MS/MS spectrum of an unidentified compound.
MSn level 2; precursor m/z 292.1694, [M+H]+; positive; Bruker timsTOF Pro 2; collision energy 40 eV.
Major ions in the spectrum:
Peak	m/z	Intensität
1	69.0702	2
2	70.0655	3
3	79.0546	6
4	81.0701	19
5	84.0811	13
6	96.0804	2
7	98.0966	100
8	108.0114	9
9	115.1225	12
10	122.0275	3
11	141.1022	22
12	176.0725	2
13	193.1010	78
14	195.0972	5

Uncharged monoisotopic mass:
291.1617
Empirical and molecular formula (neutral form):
C12H25N3O3S
Compute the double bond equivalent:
2
Identify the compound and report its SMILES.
CCC(C)NC(=O)N1CCCCC1CNS(C)(=O)=O
